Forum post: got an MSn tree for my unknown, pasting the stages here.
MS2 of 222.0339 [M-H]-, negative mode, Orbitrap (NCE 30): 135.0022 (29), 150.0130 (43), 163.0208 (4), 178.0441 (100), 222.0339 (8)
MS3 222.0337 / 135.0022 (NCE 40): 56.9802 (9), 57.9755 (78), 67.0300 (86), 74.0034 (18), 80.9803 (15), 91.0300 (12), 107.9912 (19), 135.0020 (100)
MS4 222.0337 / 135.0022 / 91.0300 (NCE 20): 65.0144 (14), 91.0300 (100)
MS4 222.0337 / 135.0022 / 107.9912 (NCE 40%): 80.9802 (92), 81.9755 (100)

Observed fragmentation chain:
C9H8N3O2S-, minus C3H5NO2 gives C6H3N2S-, minus CS gives C5H3N2-
C9H8N3O2S-, minus C3H5NO2 gives C6H3N2S-, minus CHN gives C5H2NS-
Neutral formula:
C9H9N3O2S
Assigned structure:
CC(Nc1ncnc2sccc12)C(=O)O
